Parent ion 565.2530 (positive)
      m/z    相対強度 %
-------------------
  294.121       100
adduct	[2M+Na]+
neutral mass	271.1321
formula	C15H17N3O2
fragments	294.121 C15H17N3NaO2+
instrument	Bruker timsTOF Pro 2
collision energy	20 eV
ccs	226.4
